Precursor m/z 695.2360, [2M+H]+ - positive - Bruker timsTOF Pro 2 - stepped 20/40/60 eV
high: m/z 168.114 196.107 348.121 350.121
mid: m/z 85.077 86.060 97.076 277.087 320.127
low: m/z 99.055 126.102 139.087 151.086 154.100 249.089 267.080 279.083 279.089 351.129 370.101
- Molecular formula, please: C16H18ClN5O2
- The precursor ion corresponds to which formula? C32H37Cl2N10O4+
- Candidate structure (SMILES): O=C1CC2(CNC2)N(Cc2nc(-c3cccc(Cl)c3)no2)CCN1
